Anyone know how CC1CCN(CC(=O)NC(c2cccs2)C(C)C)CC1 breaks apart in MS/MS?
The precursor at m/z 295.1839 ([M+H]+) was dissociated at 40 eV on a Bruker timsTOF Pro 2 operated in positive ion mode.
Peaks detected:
{"peak_mz": [97.0108, 139.0581, 112.1124, 111.0267, 105.0701, 70.0649], "relInt": [100, 65, 29, 13, 6, 3]}
